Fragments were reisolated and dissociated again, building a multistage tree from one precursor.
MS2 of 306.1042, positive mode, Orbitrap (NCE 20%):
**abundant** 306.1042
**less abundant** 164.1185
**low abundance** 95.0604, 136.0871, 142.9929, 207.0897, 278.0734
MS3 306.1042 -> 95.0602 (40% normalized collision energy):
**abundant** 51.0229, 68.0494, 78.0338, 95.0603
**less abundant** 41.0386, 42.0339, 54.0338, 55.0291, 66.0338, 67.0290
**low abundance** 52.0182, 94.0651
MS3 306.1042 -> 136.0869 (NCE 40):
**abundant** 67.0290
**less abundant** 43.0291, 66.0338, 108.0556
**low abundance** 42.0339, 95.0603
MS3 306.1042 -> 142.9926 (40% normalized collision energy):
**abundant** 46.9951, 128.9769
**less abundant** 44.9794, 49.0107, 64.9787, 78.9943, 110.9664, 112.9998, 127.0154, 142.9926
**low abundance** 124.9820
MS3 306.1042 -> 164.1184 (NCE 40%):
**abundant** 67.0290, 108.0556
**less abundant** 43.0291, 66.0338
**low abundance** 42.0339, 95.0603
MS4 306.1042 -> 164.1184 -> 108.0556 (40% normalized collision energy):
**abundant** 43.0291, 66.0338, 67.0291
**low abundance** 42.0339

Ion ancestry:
C11H21N3O3PS+ -(C6H14NO3PS)-> C5H7N2+
C11H21N3O3PS+ -(C4H11O3PS)-> C7H10N3+
C11H21N3O3PS+ -(C9H13N3)-> C2H8O3PS+
C11H21N3O3PS+ -(C2H7O3PS)-> C9H14N3+ -(C4H8)-> C5H6N3+
Question: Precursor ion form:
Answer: [M+H]+
Question: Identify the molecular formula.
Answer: C11H20N3O3PS
Question: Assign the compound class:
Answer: Organic acids and derivatives > Organic thiophosphoric acids and derivatives > Thiophosphoric acid esters
Question: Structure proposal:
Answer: c1c(C)nc(N(CC)CC)nc1OP(=S)(OC)OC
Question: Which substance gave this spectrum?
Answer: Pirimiphos-methyl
